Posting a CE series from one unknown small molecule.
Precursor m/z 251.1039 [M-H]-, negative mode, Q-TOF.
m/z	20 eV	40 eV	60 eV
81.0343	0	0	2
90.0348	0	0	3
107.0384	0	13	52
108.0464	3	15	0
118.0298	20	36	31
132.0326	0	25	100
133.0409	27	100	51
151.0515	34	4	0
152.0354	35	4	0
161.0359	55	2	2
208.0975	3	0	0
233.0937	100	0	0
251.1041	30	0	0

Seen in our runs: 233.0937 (C12H13N2O3-) tops the low-energy scan, 132.0326 (C7H4N2O-) tops the high-energy scan.
Top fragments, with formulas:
233.0937 C12H13N2O3-; 161.0359 C8H5N2O2-; 151.0515 C7H7N2O2-; 133.0409 C7H5N2O-; 132.0326 C7H4N2O-; 118.0298 C7H4NO-; 108.0464 C6H6NO-; 107.0384 C6H5NO-
So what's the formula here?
C12H16N2O4
Structure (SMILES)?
CC(C)C(O)C(=O)Nc1ccc(O)cc1C(N)=O
Identified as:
5-hydroxy-2-[(2R)-2-hydroxy-3-methylbutanamido]benzamide
